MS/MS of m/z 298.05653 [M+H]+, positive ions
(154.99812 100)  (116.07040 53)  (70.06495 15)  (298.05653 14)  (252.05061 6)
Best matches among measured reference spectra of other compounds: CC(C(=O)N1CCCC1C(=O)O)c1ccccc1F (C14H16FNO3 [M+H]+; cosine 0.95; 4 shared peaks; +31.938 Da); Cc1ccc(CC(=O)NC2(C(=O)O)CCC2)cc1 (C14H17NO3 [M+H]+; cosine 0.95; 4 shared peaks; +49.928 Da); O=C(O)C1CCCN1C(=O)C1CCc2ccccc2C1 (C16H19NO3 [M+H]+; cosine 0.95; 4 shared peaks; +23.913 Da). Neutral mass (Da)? 297.0493. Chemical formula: C13H15NO3S2. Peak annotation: 154.99812 C7H7S2+, 116.07040 C5H10NO2+, 70.06495 C4H8N+. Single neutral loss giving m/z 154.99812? C6H9NO3. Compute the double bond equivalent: 7. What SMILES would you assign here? O=C(O)C1CCCN1C(=O)C1SCCc2sccc21. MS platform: Orbitrap ID-X. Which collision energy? 20% (normalized).
